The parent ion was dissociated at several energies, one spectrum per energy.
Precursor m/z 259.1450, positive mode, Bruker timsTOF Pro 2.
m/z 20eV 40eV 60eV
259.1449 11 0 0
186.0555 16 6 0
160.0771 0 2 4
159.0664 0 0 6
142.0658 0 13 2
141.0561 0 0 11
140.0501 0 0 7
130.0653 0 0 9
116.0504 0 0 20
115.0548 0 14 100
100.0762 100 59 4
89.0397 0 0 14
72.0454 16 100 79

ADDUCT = [M+H]+
FORMULA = C15H18N2O2
SMILES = CCN(CC)C(=O)Oc1cccc2ccc(C)nc12
